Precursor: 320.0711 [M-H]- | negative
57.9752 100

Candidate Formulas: C14H15N3O4S (+0.2 ppm), C14H21ClFNS2 (-1.3 ppm), C14H13ClFN5O (-2.8 ppm); 41 CHNOPSFCl formulas within 5 ppm
Formula: C14H15N3O4S
Precursor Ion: C14H14N3O4S-
Groups: amide, methoxy, benzene ring, pyrimidine
Smiles: COc1ccc(OC)c(-c2cc(=O)[nH]c(=S)n2CC(N)=O)c1
Instrument: Orbitrap ID-X
Collision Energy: 20% (normalized)
